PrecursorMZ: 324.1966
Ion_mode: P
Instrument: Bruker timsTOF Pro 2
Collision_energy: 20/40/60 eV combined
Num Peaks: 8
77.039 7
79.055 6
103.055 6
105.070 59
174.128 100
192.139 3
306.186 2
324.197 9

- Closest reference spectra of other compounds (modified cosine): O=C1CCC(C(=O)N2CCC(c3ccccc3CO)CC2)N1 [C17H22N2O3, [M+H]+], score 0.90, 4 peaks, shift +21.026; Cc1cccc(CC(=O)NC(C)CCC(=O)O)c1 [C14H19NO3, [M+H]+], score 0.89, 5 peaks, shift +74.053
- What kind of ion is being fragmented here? [M+H]+
- Elemental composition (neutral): C21H25NO2
- Exercise: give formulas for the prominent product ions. 174.128 C12H16N+, 105.070 C8H9+, 77.039 C6H5+
- Any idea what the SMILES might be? CC(C(=O)N1CCC(c2ccccc2CO)CC1)c1ccccc1
